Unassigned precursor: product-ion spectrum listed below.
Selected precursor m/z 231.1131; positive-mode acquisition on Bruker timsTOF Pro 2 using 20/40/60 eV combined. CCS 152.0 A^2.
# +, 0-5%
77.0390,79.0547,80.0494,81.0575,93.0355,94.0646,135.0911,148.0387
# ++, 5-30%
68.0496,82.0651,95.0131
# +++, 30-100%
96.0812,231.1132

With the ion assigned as [M+H-H2O]+, the free molecule has mass 231.1131 + 17.0033 = 248.1164.
10 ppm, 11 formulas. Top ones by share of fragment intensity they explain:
C13H16N2O3 +1.2 ppm, 100%
C10H17FN2O4 -3.4 ppm, 99%
C8H17ClN6O +4.6 ppm, 100%
C7H17N6O2P +5.4 ppm, 100%
C11H21O4P -5.5 ppm, 16%
Fragment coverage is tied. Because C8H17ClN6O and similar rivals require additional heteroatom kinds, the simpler C13H16N2O3 is chosen (+1.2 ppm; RDBE 7).
Explained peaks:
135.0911 C8H11N2+, loss of C5H4O2
96.0812 C6H10N+, loss of C7H5NO2
82.0651 C5H8N+, loss of C8H7NO2
80.0494 C5H6N+, loss of C8H9NO2
68.0496 C4H6N+, loss of C9H9NO2
Candidate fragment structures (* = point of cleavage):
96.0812 *CN1CCCC(*)C1
82.0651 *C1CCCN(*)C1
80.0494 *C1CCCN(*)C1
The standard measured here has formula C13H16N2O3 and structure c1ccc(-c2cc(CN3CCCC(O)C3)no2)o1.
Stereoisomers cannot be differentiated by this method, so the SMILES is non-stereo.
